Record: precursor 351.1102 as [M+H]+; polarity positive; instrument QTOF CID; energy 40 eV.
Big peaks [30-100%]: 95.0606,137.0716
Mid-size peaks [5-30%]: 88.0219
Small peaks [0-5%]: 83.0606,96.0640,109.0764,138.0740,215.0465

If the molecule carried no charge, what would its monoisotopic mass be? 350.1024. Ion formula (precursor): C13H18F3N4O2S+. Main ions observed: 95.0606 C5H7N2+, 88.0219 C3H6NS+. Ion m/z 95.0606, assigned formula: C5H7N2+. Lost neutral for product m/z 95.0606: C8H11F3N2O2S. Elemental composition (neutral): C13H17F3N4O2S. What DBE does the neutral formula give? 6. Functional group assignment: amide; thioether; pyrazole; trifluoromethyl. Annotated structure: Cn1cc(CCC(=O)N2CSCC2C(=O)NCC(F)(F)F)cn1.
